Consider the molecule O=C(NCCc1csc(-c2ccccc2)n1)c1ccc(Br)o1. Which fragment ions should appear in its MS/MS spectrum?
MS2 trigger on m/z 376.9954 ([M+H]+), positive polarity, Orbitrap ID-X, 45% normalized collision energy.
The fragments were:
+++ [above 30% of base peak]: 188.0524 [C11H10NS+], 85.0102 | ++ [5-30%]: 172.9229 [C5H2BrO2+], 231.0585 [C12H11N2OS+] | + [below 5%]: 176.0526 [C10H10NS+], 104.0490 [C7H6N+], 44.9792
